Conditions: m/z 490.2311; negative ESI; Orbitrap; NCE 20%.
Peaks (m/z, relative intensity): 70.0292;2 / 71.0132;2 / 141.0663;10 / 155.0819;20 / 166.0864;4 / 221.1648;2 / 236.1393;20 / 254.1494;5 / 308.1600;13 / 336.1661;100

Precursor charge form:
[M+HCOO]-
neutral_monoisotopic_mass:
445.2325
Formulas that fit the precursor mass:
C18H27F4N9 (+0.8 ppm), C22H31N5O5 (+0.8 ppm), C18H38F2N3O3PS (-2.4 ppm), C18H39NO9S (-3.7 ppm); 53 CHNOPSFCl formulas within 5 ppm
Neutral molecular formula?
C22H31N5O5
Can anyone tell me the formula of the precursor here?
C23H32N5O7-
Give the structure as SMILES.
CC(C)CC(NC(=O)OCc1ccccc1)C(=O)NC(C(=O)NCC(=O)C=[N+]=[N-])C(C)C
Name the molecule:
Z-Lvg-chn2
